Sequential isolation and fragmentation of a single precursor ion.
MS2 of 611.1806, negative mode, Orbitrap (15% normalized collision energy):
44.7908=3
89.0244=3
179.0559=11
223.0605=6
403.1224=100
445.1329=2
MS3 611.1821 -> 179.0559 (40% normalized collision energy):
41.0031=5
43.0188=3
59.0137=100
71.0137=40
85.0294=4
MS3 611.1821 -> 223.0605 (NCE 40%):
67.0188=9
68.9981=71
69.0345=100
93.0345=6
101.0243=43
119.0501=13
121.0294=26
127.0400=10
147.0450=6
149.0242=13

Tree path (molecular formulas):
C24H35O18- -(C18H24O12)-> C6H11O6-
C24H35O18- -(C13H24O13)-> C11H11O5-
State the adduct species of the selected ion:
[M+HCOO]-
Formula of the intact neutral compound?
C23H34O16
Structural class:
Prenol lipids / Terpene glycosides
NP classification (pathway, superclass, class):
Terpenoids; Monoterpenoids
Structure, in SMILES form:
CC=C1C(OC2OC(CO)C(O)C(O)C2O)OC=C(C(=O)OC)C1CC(=O)OC1OC(CO)C(O)C(O)C1O
Structure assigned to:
Methyl glucooleoside
